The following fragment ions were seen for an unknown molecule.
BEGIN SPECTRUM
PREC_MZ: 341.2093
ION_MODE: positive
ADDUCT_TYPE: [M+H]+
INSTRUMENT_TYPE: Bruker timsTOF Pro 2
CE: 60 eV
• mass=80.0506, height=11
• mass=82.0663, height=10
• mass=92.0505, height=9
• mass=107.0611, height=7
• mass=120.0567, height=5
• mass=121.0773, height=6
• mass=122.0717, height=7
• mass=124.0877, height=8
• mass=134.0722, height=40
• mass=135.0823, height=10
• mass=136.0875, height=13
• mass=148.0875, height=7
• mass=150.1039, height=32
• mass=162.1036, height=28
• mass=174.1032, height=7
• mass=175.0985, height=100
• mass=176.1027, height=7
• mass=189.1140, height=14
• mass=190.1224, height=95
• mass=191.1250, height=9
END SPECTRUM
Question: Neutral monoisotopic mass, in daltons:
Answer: 340.2012
Question: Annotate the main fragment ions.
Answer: 189.1140 C10H13N4+; 175.0985 C9H11N4+; 162.1036 C9H12N3+; 150.1039 C8H12N3+; 136.0875 C7H10N3+; 134.0722 C7H8N3+; 82.0663 C5H8N+; 80.0506 C5H6N+
Question: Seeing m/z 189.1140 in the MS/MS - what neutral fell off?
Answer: C8H12N2O
Question: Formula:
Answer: C18H24N6O
Question: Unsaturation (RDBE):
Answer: 10
Question: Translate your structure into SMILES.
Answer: O=C(CN1CCN(c2cc(C3CC3)n[nH]2)CC1)NCc1cccnc1
